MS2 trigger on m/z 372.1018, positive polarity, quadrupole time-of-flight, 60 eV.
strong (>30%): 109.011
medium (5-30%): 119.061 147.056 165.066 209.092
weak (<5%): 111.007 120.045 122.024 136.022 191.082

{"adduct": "[M+H]+", "candidate_formulas": "C26H13NO2 (-0.3 ppm), C18H17N3O4S (+1.5 ppm), C21H14ClN5 (+2.0 ppm), C14H16F2N5O3P (-3.7 ppm), C14H18F4NO4P (+9.6 ppm); 123 CHNOPSFCl formulas within 10 ppm", "formula": "C18H17N3O4S", "precursor_ion": "C18H18N3O4S+", "smiles": "o1cc(COC(=O)c2ccc(N3CCOCC3)nc2)nc1-c1cccs1"}
